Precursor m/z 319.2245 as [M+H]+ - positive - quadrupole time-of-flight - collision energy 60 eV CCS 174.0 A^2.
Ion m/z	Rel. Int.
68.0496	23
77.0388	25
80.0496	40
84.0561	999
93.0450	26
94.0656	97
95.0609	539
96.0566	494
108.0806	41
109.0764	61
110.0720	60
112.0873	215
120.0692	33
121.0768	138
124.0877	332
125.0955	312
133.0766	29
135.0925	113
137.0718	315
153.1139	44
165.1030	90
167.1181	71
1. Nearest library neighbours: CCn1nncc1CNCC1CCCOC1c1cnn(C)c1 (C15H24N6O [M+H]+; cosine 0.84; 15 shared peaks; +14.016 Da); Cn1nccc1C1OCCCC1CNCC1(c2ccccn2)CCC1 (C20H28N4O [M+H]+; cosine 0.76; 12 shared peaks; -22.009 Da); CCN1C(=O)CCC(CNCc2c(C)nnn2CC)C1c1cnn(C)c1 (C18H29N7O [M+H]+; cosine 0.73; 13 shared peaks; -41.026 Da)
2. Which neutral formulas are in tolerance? C16H26N6O (+1.3 ppm), C20H30O3 (-7.1 ppm), C16H31FN2OS (+9.8 ppm); 14 CHNOPSFCl formulas within 10 ppm
3. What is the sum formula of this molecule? C16H26N6O
4. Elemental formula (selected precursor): C16H27N6O+
5. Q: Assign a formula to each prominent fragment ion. 137.0718 C7H9N2O+; 124.0877 C6H10N3+; 96.0566 C4H6N3+; 95.0609 C5H7N2+; 84.0561 C3H6N3+
6. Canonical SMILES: CCn1nnc(C)c1CNCC1CCCOC1c1cnn(C)c1
